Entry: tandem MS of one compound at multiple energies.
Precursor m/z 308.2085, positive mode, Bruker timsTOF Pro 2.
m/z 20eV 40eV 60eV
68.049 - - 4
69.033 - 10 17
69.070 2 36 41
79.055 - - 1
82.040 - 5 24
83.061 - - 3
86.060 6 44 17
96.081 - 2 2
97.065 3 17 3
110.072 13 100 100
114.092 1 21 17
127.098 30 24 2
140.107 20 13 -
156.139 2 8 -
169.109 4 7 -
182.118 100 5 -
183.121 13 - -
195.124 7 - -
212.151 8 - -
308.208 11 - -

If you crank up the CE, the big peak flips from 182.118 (C10H16NO2+) to 110.072 (C5H8N3+).
1. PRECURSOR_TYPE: [M+H]+
2. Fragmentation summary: 182.118 C10H16NO2+, 140.107 C8H14NO+, 127.098 C5H11N4+, 114.092 C6H12NO+, 110.072 C5H8N3+, 97.065 C6H9O+, 86.060 C4H8NO+, 82.040 C3H4N3+
3. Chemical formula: C15H25N5O2
4. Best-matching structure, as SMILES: CCC(NC(=O)CC(C)NC(=O)C1CCCC1)c1nnc[nH]1
